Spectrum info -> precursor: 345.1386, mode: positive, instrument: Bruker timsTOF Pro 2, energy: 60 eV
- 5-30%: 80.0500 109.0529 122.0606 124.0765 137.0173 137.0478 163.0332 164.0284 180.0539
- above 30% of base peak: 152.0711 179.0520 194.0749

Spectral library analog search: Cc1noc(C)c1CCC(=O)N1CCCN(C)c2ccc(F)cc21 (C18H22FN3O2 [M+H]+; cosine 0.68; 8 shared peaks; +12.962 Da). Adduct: [M+H]+. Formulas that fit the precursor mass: C17H20N4O2S (+1.8 ppm), C14H19ClF2N6 (-4.2 ppm), C9H25ClN8S2 (-5.5 ppm), C10H23ClFN6O2P (+6.0 ppm), C19H21ClN2O2 (+6.3 ppm); 72 CHNOPSFCl formulas within 10 ppm. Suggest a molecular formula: C17H20N4O2S. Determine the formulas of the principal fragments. 194.0749 C9H12N3S+, 164.0284 C7H6N3S+, 152.0711 C8H10NO2+. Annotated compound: 5-[({6-ethylthieno[2,3-d]pyrimidin-4-yl}(methyl)amino)methyl]-3-methoxy-2-methyl-1,4-dihydropyridin-4-one. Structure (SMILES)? c1(C)[nH]cc(CN(C)c2ncnc3sc(CC)cc23)c(=O)c1OC.
